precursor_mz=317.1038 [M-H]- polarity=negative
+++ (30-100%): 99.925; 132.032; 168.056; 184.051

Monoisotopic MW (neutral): 318.1117. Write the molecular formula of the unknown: C18H14N4O2. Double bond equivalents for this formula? 14. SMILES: COc1ccccc1-c1noc(-c2cc(-c3ccccc3)n[nH]2)n1. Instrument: Orbitrap ID-X. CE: NCE 60%.
